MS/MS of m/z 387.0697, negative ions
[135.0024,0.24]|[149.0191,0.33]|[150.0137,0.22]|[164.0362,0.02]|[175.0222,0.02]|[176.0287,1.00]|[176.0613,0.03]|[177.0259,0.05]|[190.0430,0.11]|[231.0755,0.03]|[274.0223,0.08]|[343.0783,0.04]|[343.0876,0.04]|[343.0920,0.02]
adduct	[M-H]-
candidate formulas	C12H16ClF3N4O5 (+2.2 ppm), C18H17ClN4O2S (+2.3 ppm), C11H18ClFN4O8 (-7.1 ppm), C11H22ClN4O5PS (+8.4 ppm), C18H14F2N4O2S (-9.2 ppm); 201 CHNOPSFCl formulas within 10 ppm
formula	C18H17ClN4O2S
fragments	343.0783 C17H16ClN4S-, 190.0430 C11H9ClN-, 176.0287 C8H6N3S-, 150.0137 C6H4N3S-, 135.0024 C6H3N2S-
neutral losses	CO2 (carbon dioxide) to 343.0783
groups	carboxylic acid; tertiary amine; benzene ring; piperazine; thiophene; pyrimidine; aryl chloride
smiles	O=C(O)c1ccc(Cl)c(CN2CCN(c3ncnc4sccc34)CC2)c1
instrument	Bruker timsTOF Pro 2
collision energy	40 eV
ccs	202.1
